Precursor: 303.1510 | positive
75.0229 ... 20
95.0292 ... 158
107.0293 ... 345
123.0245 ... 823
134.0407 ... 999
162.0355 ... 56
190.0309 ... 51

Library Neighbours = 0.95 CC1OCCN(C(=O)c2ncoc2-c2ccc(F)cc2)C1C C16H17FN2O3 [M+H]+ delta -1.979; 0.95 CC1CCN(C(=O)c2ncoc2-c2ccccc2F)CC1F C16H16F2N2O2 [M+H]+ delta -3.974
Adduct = [M+H]+
Neutral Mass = 302.1431
Formula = C17H19FN2O2
Fragments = 190.0309 C10H5FNO2+; 162.0355 C9H5FNO+; 134.0407 C8H5FN+; 95.0292 C6H4F+
Smiles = CC1CN(C(=O)c2ncoc2-c2ccccc2F)C(C)C1C
Instrument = Bruker timsTOF Pro 2
Collision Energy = 60 eV
Ccs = 161.8
